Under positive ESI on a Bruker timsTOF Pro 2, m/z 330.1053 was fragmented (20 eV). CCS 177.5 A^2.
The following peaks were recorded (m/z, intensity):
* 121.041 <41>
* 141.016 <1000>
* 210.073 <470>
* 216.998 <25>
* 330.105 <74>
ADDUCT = [M+H]+
CANDIDATE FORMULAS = C17H13F2N3O2 (+1.3 ppm), C12H14ClF2N7 (+3.9 ppm), C11H23NO6S2 (+4.1 ppm), C11H24ClN3O2S2 (-5.5 ppm); 62 CHNOPSFCl formulas within 10 ppm
FORMULA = C17H13F2N3O2
FRAGMENTS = 210.073 C11H10F2NO+, 141.016 C7H3F2O+
SMILES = N#Cc1ccc(OC2CCN(C(=O)c3ccc(F)c(F)c3)C2)nc1
